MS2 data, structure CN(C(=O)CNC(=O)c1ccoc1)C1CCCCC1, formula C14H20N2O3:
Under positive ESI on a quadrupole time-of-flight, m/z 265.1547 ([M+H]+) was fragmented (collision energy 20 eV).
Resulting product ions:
mz=83.0855, RelativeIntensity=4, ion=C6H11+
mz=95.0130, RelativeIntensity=25, ion=C5H3O2+
mz=114.1283, RelativeIntensity=100, ion=C7H16N+
mz=124.0395, RelativeIntensity=39, ion=C6H6NO2+
mz=152.0344, RelativeIntensity=45, ion=C7H6NO3+
mz=154.1224, RelativeIntensity=3, ion=C9H16NO+
